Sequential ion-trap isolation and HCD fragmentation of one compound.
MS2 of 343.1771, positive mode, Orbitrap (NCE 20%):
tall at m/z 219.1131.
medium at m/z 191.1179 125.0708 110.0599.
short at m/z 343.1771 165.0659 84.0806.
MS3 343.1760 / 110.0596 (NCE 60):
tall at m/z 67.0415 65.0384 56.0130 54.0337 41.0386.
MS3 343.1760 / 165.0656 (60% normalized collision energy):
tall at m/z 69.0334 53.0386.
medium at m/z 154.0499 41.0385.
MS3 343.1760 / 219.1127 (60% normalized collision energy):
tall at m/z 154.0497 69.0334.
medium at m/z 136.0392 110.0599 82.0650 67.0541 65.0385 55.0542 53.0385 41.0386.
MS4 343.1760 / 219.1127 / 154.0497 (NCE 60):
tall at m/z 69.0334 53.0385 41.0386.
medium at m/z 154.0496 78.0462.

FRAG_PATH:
C18H23N4O3+, minus C12H15N3O2 gives C6H8NO+
C18H23N4O3+, minus C10H14N2O gives C8H9N2O2+
C18H23N4O3+, minus C6H8N2O gives C12H15N2O2+
{"adduct": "[M+H]+", "formula": "C18H22N4O3", "smiles": "Cc1cc(C)nc(OC2CCCN(C(=O)c3cc(C4CC4)on3)C2)n1"}
